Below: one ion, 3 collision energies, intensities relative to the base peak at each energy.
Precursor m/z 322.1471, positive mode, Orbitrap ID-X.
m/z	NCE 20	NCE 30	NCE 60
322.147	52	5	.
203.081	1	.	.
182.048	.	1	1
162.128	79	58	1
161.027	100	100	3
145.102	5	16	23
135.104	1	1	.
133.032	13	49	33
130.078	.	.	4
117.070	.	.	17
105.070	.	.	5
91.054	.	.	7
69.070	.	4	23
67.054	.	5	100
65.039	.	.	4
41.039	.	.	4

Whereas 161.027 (C6H9O3S+) is the most intense fragment under gentle conditions, 67.054 (C5H7+) prevails under harsh ones.
What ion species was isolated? [M+H]+
Formula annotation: C17H23NO3S
What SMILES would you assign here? CC1(C)c2ccccc2CCN1C(=O)C1CCS(=O)(=O)CC1
